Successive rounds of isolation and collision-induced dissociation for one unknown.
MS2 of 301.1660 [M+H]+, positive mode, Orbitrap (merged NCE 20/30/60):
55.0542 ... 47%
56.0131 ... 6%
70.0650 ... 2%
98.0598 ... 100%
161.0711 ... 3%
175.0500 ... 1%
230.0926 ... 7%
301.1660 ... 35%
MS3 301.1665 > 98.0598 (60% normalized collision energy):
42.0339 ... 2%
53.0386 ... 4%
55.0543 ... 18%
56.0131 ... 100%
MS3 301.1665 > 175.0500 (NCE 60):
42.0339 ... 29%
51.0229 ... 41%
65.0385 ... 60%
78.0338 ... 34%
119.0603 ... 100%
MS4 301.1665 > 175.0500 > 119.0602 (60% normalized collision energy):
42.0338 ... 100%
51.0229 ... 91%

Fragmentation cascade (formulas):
C16H21N4O2+ -(C11H13N3O)-> C5H8NO+
What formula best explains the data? C16H20N4O2
In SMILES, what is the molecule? O=C(N1CCCC1)N1CCN(c2nc3ccccc3o2)CC1
